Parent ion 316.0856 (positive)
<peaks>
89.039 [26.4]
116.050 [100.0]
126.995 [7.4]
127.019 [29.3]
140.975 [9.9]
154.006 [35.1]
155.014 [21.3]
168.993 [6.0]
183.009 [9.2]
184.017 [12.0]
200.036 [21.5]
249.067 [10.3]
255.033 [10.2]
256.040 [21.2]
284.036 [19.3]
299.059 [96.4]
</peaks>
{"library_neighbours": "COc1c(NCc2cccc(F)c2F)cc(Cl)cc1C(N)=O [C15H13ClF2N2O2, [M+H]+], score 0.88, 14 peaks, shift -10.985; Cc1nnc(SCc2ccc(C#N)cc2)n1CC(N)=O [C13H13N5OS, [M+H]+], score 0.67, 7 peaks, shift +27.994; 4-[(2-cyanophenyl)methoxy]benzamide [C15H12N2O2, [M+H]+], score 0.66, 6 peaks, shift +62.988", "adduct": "[M+H]+", "candidate_formulas": "C16H14ClN3O2 (+2.8 ppm), C15H19Cl2NO2 (-3.0 ppm), C8H18ClN5O4S (+4.8 ppm), C13H14FNO7 (+9.2 ppm); 54 CHNOPSFCl formulas within 10 ppm", "formula": "C16H14ClN3O2", "rdbe": "11", "smiles": "COc1c(NCc2cccc(C#N)c2)cc(Cl)cc1C(N)=O", "name": "5-chloro-3-{[(3-cyanophenyl)methyl]amino}-2-methoxybenzamide", "instrument": "Bruker timsTOF Pro 2", "collision_energy": "stepped 20/40/60 eV", "ccs": "243.8"}
